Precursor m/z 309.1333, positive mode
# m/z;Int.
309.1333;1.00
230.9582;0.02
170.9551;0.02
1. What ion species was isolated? [M+H]+
2. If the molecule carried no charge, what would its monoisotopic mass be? 308.1260
3. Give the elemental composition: C16H20O6
4. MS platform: Orbitrap ID-X
5. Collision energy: NCE 20%
